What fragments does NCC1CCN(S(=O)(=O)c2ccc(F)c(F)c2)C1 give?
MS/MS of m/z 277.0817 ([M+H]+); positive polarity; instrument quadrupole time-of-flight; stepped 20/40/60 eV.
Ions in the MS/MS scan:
strong (>30%): 277.0828 260.0558 206.0092 176.9824 113.0202
medium (5-30%): 141.0264 83.0733 82.0656
